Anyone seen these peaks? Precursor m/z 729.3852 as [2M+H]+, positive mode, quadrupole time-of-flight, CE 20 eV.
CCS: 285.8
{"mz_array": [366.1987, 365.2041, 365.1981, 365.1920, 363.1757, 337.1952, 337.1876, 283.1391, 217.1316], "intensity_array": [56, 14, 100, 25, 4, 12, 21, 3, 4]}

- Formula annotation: C21H24N4O2
- Report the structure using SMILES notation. C#CCCC1(CCC(=O)Nc2ccc3c(c2)CCC(=O)N3CC2CC2)N=N1
